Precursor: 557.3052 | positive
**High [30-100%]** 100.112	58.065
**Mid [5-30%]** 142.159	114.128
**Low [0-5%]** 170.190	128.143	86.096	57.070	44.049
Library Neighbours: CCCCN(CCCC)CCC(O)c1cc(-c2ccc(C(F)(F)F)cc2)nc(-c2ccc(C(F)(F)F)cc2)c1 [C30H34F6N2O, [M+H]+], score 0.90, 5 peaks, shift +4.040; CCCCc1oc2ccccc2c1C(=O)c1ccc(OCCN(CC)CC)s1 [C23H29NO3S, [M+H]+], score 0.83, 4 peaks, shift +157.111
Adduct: [M+H]+
Candidate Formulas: C22H46FN6O5PS (+1.3 ppm), C31H44N2O5S (+1.5 ppm), C24H46F5O6P (+4.9 ppm); 137 CHNOPSFCl formulas within 5 ppm
Formula: C31H44N2O5S
Precursor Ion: C31H45N2O5S+
Fragments: 142.159 C9H20N+, 114.128 C7H16N+, 100.112 C6H14N+
Class: Organooxygen compounds / Carbonyl compounds
Groups: ketone; tertiary amine; aniline nitrogen; sulfonamide; benzene ring; furan
Smiles: CCCCc1oc2ccc(NS(C)(=O)=O)cc2c1C(=O)c1ccc(OCCCN(CCCC)CCCC)cc1
Name: Dronedarone
Instrument: Orbitrap ID-X
Collision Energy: NCE 60
